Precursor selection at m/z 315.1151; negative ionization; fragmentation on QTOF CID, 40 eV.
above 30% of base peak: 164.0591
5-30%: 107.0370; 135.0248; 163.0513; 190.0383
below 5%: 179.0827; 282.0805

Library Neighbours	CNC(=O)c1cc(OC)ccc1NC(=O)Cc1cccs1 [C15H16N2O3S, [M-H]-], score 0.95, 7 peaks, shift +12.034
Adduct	[M-H]-
Candidate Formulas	C17H17FN2O3 (+0.2 ppm), C16H22ClFO3 (-5.6 ppm), C15H17ClN6 (+6.5 ppm), C15H16F4N2O (+7.9 ppm); 53 CHNOPSFCl formulas within 10 ppm
Formula	C17H17FN2O3
Fragments	190.0383 C9H6N2O3-, 179.0827 C9H11N2O2-, 164.0591 C8H8N2O2-, 163.0513 C8H7N2O2-, 135.0248 C8H4FO-
Smiles	CNC(=O)c1cc(OC)ccc1NC(=O)Cc1ccc(F)cc1
